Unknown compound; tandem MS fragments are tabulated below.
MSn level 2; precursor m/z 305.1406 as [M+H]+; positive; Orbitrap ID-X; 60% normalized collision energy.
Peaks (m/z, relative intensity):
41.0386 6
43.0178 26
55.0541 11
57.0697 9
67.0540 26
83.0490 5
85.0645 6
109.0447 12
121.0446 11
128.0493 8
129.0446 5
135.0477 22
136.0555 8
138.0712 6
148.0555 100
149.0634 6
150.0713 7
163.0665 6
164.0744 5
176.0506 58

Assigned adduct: [M+H]+. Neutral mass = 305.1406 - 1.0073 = 304.1333 Da.
Elemental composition C15H17FN4O2 (-0.8 ppm, RDBE 9), picked from 19 formulas within 5 ppm.
So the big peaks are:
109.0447 C7H6F+, loss of C8H12N4O2; fluorobenzyl
85.0645 C5H9O+, loss of C10H9FN4O
83.0490 C5H7O+, loss of C10H11FN4O
67.0540 C5H7+, loss of C10H11FN4O2
57.0697 C4H9+, loss of C11H9FN4O2; butyl cation
55.0541 C4H7+, loss of C11H11FN4O2
43.0178 C2H3O+, loss of C13H15FN4O
41.0386 C3H5+, loss of C12H13FN4O2
The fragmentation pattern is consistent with Cc1cc(F)ccc1-n1cc(C(=O)NCC2CCCO2)nn1, formula C15H17FN4O2.
